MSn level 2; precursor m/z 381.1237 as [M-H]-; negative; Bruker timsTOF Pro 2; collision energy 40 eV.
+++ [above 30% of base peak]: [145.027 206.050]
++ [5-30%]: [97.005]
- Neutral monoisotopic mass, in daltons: 382.1304
- Base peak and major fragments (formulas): 206.050 C10H7FN2O2-; 145.027 C7H4F3-
- Deduce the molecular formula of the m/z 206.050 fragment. C10H7FN2O2-
- Which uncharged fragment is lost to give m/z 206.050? C9H10F3
- Which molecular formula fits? C19H18F4N2O2
- IHD? 10
- Candidate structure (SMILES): CCN(CC(=O)NCc1ccc(F)cc1)C(=O)c1ccccc1C(F)(F)F
